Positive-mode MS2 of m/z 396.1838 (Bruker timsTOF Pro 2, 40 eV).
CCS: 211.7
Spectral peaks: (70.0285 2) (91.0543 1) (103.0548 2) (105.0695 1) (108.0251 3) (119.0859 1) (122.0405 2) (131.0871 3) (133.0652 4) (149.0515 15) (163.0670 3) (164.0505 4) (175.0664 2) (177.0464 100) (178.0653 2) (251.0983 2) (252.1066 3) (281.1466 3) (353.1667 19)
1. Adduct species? [M+H]+
2. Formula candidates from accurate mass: C23H26ClN3O (+0.2 ppm), C21H22FN5O2 (+1.9 ppm), C24H29NS2 (+6.0 ppm), C19H30N3O2PS (-7.9 ppm); 85 CHNOPSFCl formulas within 10 ppm
3. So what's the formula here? C21H22FN5O2
4. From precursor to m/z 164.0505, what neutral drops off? C12H16N4O
5. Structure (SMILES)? c1(C)nnnn1-c1ccc(C(=O)N2CCOC(c3ccc(CC)cc3)C2)c(F)c1
